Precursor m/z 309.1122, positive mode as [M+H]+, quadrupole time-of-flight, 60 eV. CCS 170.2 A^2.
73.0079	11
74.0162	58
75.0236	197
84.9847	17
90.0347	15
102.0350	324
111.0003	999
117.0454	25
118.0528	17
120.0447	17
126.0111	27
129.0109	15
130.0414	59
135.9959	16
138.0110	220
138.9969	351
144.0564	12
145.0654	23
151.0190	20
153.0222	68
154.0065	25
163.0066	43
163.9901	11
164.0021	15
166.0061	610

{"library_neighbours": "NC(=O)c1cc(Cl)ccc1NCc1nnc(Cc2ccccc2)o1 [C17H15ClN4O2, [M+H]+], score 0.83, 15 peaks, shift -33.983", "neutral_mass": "308.1040", "formula": "C14H17ClN4O2", "smiles": "CNC(=O)c1ccc(Cl)cc1NCc1noc(C(C)C)n1"}
